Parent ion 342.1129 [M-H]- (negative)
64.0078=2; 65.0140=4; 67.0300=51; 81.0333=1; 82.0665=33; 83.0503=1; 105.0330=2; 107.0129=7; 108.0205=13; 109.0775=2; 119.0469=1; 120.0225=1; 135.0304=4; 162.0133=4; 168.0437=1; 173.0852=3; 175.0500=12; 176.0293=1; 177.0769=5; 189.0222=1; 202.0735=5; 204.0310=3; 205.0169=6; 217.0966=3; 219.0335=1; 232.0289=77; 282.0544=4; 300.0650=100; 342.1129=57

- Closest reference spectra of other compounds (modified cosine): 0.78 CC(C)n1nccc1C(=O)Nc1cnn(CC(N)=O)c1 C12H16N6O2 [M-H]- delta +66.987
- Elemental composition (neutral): C17H18ClN5O
- Proposed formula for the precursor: C17H17ClN5O-
- Can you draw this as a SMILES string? c1(Cl)cccc(Cn2nccc2NC(=O)c2ccn(C(C)C)n2)c1
- Which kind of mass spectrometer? Bruker timsTOF Pro 2
- Collision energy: 40 eV
- Collision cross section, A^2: 182.5
